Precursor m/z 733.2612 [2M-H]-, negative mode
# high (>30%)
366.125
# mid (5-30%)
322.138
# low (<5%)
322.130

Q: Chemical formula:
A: C20H18FN3O3
Q: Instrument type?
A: Bruker timsTOF Pro 2
Q: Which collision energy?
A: 20 eV
Q: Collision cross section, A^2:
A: 275.3
